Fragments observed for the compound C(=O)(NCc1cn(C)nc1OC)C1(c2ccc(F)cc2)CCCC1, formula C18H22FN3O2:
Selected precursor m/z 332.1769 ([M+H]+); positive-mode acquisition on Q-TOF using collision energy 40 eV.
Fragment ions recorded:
strong (>30%): 125.071
medium (5-30%): 113.072 163.093 109.045
weak (<5%): 98.048 97.076
